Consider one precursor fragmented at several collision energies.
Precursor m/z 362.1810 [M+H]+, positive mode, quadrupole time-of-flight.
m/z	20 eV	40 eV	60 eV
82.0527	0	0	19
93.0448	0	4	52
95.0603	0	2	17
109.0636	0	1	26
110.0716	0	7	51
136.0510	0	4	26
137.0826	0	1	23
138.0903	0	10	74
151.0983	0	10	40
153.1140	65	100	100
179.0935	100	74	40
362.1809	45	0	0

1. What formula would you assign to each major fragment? 153.1140 C7H13N4+; 151.0983 C7H11N4+; 137.0826 C6H9N4+; 136.0510 C6H6N3O+; 110.0716 C5H8N3+; 95.0603 C5H7N2+; 93.0448 C5H5N2+
2. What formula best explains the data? C15H22F3N5O2
3. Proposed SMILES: Cc1cc(NC(=O)NC(CC2CCCO2)C(F)(F)F)c(N(C)C)nn1
4. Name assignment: 1-[3-(dimethylamino)-6-methylpyridazin-4-yl]-3-[1,1,1-trifluoro-3-(oxolan-2-yl)propan-2-yl]urea
